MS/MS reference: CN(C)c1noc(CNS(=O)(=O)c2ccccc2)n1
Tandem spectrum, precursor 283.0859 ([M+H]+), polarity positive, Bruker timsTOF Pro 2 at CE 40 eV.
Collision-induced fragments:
BIG PEAKS [> 30 %]: [77.0398 142.0855]
MID-SIZE PEAKS [5–30 %]: [141.0014 141.0777 85.0406 126.0673 113.0827 112.0879 127.0626]
SMALL PEAKS [≤ 5 %]: [71.0614 85.0645 113.0718 114.0906 114.0663 112.0511]
Collision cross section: 160.8
